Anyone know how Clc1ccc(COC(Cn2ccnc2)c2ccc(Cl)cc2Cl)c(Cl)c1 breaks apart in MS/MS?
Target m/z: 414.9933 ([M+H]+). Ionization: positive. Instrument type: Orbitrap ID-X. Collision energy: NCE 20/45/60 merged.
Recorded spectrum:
strong (>30%): 158.9761 [C7H5Cl2+]
medium (5-30%): 414.9928 [C18H15Cl4N2O+] 69.0445 [C3H5N2+]
weak (<5%): 122.9995 [C7H4Cl+] 227.0135 [C10H9Cl2N2+]
